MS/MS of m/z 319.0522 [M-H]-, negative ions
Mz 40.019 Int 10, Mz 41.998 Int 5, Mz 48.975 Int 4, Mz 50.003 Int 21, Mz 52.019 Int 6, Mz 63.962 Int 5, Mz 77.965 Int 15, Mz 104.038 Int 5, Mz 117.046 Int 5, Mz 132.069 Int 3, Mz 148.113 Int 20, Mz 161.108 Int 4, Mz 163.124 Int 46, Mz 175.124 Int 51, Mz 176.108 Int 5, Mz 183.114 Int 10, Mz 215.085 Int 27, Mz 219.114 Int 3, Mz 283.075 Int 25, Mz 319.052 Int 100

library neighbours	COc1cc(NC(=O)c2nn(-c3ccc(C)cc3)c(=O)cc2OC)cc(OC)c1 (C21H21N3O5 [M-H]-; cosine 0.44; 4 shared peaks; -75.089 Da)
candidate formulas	C12H17ClN2O4S (-0.9 ppm), C10H13FN4O5S (+1.3 ppm), C8H15F2N2O7P (+3.1 ppm), C11H15ClFN4O2P (-3.3 ppm); 45 CHNOPSFCl formulas within 5 ppm
formula	C12H17ClN2O4S
neutral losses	ClH (hydrogen chloride) to 283.075
smiles	CCC1CCCN(C(=O)c2cc(S(N)(=O)=O)oc2Cl)C1
instrument	Orbitrap ID-X, MSn scans merged into one pseudo-MS2
collision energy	stepped or merged NCE 20/30/40/60
